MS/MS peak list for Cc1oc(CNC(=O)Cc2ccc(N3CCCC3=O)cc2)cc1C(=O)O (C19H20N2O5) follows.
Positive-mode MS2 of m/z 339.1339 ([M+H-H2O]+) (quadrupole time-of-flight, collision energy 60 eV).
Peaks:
69.034 15 C4H5O+
92.050 26 C6H6N+
106.065 100 C7H8N+
118.065 13 C8H8N+
119.073 20 C8H9N+
120.045 24 C7H6NO+
123.044 22 C7H7O2+
131.086 23 C10H11+
144.081 17 C10H10N+
146.097 14 C10H12N+
174.092 75 C11H12NO+
Collision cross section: 172.7
